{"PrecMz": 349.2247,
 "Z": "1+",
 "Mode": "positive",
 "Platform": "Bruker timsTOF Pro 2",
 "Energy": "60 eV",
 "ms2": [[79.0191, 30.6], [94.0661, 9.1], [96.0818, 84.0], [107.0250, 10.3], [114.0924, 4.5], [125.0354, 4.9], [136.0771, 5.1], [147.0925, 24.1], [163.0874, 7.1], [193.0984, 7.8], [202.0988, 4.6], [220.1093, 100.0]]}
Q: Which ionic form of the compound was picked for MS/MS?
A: [M+H]+
Q: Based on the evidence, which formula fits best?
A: C18H28N4O3
Q: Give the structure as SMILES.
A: CNC(=O)c1cc2n(n1)CC1(CCN(C(=O)CC(C)(C)C)CC1)OC2
